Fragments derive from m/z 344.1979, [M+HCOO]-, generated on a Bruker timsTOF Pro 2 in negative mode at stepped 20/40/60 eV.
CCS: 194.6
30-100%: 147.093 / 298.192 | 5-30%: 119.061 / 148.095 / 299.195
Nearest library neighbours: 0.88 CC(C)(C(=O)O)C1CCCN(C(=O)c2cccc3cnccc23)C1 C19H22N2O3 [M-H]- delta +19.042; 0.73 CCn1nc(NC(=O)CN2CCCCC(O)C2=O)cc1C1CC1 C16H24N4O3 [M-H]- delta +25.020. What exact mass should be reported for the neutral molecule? 299.1998. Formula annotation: C18H25N3O. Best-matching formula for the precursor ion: C19H26N3O3-. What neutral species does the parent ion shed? CH2O2 (formic acid from the adduct) to 298.192. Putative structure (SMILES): CC12CCCCC1CN2C(=O)Nc1cnc2c(c1)CCCC2.
